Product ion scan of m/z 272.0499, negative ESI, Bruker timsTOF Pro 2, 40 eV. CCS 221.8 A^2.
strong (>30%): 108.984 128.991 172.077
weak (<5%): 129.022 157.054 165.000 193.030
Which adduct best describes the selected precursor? [M-H]-. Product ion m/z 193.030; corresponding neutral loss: C2H6ClN. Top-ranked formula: C12H13ClFNO3. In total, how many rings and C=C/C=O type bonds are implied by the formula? 6. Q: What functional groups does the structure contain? carboxylic acid; amide; benzene ring; aryl fluoride; aryl chloride. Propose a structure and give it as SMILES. CCC(C(=O)O)N(C)C(=O)c1ccc(Cl)c(F)c1.
